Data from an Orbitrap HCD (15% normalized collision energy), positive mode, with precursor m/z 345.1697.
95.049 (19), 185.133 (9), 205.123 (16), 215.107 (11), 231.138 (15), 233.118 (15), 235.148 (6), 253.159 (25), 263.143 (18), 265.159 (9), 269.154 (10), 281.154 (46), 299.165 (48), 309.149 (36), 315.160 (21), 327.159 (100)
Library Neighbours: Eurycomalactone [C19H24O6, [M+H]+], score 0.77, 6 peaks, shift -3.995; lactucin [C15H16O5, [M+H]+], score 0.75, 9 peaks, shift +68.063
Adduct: [M+H-H2O]+
Formula: C20H26O6
Fragments: 327.159 C20H23O4+; 315.160 C19H23O4+; 309.149 C20H21O3+; 299.165 C19H23O3+; 281.154 C19H21O2+; 263.143 C19H19O+; 253.159 C18H21O+; 95.049 C6H7O+
Neutral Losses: H2O (water) to 327.159; CH2O (formaldehyde) to 315.160; H4O2 (two waters) to 309.149; CH2O2 (formic acid (or H2O + CO)) to 299.165
Class: Prenol lipids / Terpene lactones
Np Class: Terpenoids; Diterpenoids
Smiles: CC1CC(O)C2(CO)C(CO)=CCCC2C12CC(c1ccoc1)OC2=O
